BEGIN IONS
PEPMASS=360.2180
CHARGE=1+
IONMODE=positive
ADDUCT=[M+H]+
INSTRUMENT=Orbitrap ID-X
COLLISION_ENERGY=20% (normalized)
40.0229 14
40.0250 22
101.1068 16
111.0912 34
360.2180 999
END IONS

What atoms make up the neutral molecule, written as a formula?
C22H25N5
What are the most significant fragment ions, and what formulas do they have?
111.0912 C6H11N2+
Tentative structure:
CN1CCN(C=Nc2nc3c(c(-c4ccccc4)c2C#N)CCCC3)CC1
